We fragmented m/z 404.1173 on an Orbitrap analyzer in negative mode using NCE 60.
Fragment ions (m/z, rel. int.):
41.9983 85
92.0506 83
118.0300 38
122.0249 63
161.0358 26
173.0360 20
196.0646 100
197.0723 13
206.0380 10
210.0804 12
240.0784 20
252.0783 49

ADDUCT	[M-H]-
NEUTRAL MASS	405.1244
PRECURSOR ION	C23H19ClN3O2-
DIAGNOSTIC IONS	41.9983 = cyanate
FORMULA	C23H20ClN3O2
GROUPS	amide, benzene ring, pyridine, aryl chloride
SMILES	O=C(NCC1(c2ccc(Cl)cc2)CC1)c1ccc(NC(=O)c2ccncc2)cc1
